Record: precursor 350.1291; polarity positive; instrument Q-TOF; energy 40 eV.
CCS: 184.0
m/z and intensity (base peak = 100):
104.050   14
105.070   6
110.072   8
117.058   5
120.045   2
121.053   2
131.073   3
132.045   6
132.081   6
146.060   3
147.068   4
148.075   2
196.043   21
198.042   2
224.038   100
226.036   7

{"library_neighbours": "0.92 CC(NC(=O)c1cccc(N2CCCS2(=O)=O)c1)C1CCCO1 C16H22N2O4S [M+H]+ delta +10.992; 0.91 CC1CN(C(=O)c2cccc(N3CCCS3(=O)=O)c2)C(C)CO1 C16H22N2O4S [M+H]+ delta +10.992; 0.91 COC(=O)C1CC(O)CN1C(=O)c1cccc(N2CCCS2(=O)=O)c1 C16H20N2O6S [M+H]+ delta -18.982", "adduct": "[M+H]+", "candidate_formulas": "C15H19N5O3S (+2.8 ppm), C11H25ClFN3O4S (-5.8 ppm), C18H21FNO3P (-7.1 ppm), C12H15N9O4 (-8.2 ppm), C13H24ClF3NO2P (+9.4 ppm); 79 CHNOPSFCl formulas within 10 ppm", "formula": "C15H19N5O3S", "precursor_ion": "C15H20N5O3S+", "fragments": "224.038 C10H10NO3S+; 196.043 C9H10NO2S+; 104.050 C7H6N+", "smiles": "CCn1cnnc1CNC(=O)c1cccc(N2CCCS2(=O)=O)c1"}
